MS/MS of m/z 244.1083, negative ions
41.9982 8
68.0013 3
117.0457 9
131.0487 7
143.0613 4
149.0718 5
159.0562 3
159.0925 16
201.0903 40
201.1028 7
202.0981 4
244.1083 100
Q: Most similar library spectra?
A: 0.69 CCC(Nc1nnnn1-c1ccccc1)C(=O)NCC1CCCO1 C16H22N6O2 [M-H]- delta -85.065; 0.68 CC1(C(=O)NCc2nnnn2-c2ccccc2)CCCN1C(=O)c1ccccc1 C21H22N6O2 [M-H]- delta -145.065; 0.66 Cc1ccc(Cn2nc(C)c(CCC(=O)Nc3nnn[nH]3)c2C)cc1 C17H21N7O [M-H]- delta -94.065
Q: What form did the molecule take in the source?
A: [M-H]-
Q: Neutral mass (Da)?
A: 245.1164
Q: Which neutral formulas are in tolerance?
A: C8H16ClN7 (0.0 ppm), C10H19ClF3N (-1.0 ppm), C8H15F4N3O (+1.8 ppm), C13H15N3O2 (-3.5 ppm), C5H17ClFN7O (-4.6 ppm)
Q: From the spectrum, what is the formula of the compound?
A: C13H15N3O2
Q: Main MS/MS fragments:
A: 201.1028 C12H13N2O-, 201.0903 C11H11N3O-, 159.0925 C10H11N2-, 117.0457 C7H5N2-, 41.9982 CNO-
Q: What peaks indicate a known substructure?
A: 41.9982 = cyanate
Q: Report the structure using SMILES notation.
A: CC(=O)Nc1ccc(C2=NNC(=O)CC2C)cc1
Q: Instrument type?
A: Orbitrap ID-X, MSn scans merged into one pseudo-MS2
Q: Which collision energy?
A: merged NCE 20/40/45/60
